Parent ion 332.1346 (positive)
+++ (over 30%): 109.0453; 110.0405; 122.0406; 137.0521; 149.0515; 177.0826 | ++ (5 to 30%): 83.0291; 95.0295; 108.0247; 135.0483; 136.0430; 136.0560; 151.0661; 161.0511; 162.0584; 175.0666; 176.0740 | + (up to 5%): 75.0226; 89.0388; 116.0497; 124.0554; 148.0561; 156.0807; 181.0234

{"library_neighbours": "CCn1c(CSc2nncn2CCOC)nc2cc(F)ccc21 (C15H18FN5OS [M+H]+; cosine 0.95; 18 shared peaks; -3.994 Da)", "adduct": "[M+H]+", "formula": "C16H18FN5S", "groups": "thioether, benzene ring, imidazole, aryl fluoride", "name": "1-ethyl-5-fluoro-2-({[5-methyl-4-(prop-2-en-1-yl)-4H-1,2,4-triazol-3-yl]sulfanyl}methyl)-1H-1,3-benzodiazole", "smiles": "C=CCn1c(C)nnc1SCc1nc2cc(F)ccc2n1CC", "instrument": "Bruker timsTOF Pro 2", "collision_energy": "60 eV", "ccs": "176.9"}
